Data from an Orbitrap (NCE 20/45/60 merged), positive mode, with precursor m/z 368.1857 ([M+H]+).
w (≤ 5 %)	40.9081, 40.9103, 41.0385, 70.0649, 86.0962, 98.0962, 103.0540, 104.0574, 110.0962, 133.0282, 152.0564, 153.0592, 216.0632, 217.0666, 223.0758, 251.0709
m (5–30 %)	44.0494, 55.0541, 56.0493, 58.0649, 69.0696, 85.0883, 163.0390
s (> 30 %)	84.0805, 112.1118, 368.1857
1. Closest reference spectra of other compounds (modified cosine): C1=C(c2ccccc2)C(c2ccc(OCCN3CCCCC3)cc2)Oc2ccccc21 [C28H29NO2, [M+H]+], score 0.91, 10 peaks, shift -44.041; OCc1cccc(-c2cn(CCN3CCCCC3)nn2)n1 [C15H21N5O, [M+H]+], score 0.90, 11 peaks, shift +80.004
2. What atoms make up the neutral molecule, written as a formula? C22H25NO4
3. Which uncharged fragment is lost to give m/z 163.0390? C13H19NO
4. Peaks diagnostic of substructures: 84.0805 = tetrahydropyridinium (piperidine type)
5. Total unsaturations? 11
6. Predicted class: Benzophenones
7. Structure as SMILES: c1(C(=O)c2ccccc2C(=O)OC)ccc(OCCN2CCCCC2)cc1
8. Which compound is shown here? Pitofenone
